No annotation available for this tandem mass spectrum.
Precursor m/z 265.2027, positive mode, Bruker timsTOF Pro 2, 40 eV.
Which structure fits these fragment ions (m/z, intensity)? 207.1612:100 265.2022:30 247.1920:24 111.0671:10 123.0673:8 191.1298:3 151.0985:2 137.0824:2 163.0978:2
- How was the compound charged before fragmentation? [M+H]+
- Assigned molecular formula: C14H24N4O
- What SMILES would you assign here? CC(CO)Nc1nccc(N2CCCC(C)(C)C2)n1
